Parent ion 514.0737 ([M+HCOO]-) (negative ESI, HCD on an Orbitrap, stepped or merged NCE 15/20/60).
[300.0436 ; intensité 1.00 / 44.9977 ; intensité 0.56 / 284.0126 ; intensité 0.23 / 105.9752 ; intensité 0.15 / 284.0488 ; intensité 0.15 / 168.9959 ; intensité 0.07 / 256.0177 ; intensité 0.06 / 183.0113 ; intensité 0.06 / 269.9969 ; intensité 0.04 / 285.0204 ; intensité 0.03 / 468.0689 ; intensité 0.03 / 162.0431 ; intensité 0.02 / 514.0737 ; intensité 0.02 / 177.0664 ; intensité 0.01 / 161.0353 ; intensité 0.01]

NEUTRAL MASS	469.0766
FORMULA	C22H19N3O5S2
FRAGMENTS	300.0436 C14H10N3O3S-; 284.0126 C13H6N3O3S-; 105.9752 C5NS-
SMILES	c1c(OC)c(OC)cc2ncn(-c3cc(OCc4ccccc4S(C)(=O)=O)c(C#N)s3)c12
